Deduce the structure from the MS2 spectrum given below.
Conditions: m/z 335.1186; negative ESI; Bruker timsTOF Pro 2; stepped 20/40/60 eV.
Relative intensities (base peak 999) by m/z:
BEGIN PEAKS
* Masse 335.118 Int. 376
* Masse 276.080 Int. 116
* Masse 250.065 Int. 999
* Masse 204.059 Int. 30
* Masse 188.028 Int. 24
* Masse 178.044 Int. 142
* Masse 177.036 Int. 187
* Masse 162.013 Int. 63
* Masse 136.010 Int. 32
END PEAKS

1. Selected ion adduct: [M-H]-
2. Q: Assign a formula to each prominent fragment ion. 276.080 C13H14N3O2S-; 250.065 C11H12N3O2S-; 178.044 C8H8N3S-
3. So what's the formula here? C15H20N4O3S
4. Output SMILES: CCOC(=O)c1sc2nc(C)nc(NC(C)CC(N)=O)c2c1C
